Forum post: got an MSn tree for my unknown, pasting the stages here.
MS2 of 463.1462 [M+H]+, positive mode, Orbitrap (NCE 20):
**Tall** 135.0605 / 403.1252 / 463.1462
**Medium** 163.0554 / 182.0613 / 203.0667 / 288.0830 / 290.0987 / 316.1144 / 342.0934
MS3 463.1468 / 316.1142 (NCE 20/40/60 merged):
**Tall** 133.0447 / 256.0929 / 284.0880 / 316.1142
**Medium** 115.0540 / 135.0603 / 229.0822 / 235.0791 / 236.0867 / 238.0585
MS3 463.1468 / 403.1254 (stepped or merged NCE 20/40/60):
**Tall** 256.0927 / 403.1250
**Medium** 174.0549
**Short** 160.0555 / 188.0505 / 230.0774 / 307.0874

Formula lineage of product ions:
C26H21F2N2O4+, minus C8H5NO2 gives C18H16F2NO2+
C26H21F2N2O4+, minus C2H4O2 gives C24H17F2N2O2+
Question: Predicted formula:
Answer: C26H20F2N2O4
Question: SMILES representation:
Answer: COC(=O)C1NC(c2ccc(F)cc2)(c2ccc(F)cc2)C2C(=O)N(c3ccccc3)C(=O)C12
